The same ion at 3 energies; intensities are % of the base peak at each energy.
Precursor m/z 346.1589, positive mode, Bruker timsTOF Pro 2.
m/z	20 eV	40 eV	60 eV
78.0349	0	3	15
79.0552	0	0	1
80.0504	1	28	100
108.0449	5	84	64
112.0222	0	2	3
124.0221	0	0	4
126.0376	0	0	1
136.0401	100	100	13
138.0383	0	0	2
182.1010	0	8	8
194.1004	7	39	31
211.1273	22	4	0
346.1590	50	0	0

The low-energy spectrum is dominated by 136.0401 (C7H6NO2+), the high-energy spectrum by 80.0504 (C5H6N+).
1. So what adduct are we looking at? [M+H]+
2. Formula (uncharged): C18H23N3O2S
3. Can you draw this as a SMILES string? O=C(Cn1ccccc1=O)NCCc1nc(C2CCCCC2)cs1
4. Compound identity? N-[2-(4-cyclohexyl-1,3-thiazol-2-yl)ethyl]-2-(2-oxo-1,2-dihydropyridin-1-yl)acetamide
